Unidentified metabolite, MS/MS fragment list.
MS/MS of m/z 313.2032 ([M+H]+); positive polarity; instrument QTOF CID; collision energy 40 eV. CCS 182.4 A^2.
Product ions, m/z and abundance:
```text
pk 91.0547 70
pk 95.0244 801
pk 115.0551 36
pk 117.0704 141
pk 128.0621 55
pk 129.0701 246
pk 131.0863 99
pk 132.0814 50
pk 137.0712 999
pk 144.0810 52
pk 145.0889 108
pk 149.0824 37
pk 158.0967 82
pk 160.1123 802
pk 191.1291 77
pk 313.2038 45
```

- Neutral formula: C18H24N4O
- Structure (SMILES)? CC(C)n1cnc(C(=O)NC2CN(C)CC2c2ccccc2)c1
